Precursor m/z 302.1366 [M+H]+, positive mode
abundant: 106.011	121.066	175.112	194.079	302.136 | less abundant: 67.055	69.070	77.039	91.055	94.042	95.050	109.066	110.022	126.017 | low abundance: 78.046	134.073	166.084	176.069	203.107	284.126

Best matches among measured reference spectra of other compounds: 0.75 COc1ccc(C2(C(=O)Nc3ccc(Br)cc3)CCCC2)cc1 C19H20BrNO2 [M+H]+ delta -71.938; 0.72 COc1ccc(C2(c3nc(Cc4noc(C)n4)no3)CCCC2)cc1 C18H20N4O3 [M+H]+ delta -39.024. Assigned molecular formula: C15H18F3NO2. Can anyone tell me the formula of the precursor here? C15H19F3NO2+. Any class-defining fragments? 77.039 = phenyl. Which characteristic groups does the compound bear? amide, methoxy, benzene ring, trifluoromethyl. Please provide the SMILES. COc1ccc(C2(C(=O)NCC(F)(F)F)CCCC2)cc1. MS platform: Bruker timsTOF Pro 2. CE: 20/40/60 eV combined. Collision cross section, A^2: 163.6.
